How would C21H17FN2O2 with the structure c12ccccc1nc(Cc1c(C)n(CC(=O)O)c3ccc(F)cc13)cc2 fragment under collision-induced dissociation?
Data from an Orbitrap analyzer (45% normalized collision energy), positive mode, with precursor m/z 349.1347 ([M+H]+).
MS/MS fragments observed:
peak_list = [(142.065, 52), (143.073, 27), (148.056, 27), (156.081, 63), (160.075, 87), (162.071, 1000), (170.027, 76), (178.066, 200), (206.061, 148), (242.011, 27), (305.145, 37)]
